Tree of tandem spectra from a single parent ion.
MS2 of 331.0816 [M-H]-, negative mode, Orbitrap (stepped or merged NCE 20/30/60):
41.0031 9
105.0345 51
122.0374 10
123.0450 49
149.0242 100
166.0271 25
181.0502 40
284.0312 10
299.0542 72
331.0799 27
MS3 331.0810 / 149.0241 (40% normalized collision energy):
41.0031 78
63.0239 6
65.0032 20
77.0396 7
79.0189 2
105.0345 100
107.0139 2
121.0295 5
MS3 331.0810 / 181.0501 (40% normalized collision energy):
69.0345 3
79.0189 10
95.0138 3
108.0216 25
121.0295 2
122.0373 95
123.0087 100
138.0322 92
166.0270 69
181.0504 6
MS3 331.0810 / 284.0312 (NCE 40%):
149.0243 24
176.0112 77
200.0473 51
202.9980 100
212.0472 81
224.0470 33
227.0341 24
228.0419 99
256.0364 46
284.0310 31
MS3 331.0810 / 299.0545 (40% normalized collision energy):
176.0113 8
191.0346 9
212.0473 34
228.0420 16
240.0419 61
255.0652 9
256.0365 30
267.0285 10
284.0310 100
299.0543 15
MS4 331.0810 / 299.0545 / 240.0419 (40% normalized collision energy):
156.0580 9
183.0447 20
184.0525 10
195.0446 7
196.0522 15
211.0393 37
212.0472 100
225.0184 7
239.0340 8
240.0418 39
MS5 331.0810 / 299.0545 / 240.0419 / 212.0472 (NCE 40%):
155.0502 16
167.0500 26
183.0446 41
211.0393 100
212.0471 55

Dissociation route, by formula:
C17H15O7-, minus C9H10O4 gives C8H5O3-
C17H15O7-, minus C8H6O3 gives C9H9O4-
C17H15O7-, minus C2H7O gives C15H8O6-
C17H15O7-, minus CH4O gives C16H11O6-, minus C2H3O2 gives C14H8O4-, minus CO gives C13H8O3-
Q: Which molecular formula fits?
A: C17H16O7
Q: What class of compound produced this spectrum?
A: Benzene and substituted derivatives / Benzophenones
Q: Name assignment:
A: Isosulochrin
Q: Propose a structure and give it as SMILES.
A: COC(=O)c1cc(OC)cc(O)c1C(=O)c1c(O)cc(C)cc1O
Q: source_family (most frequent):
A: Amphisphaeriaceae
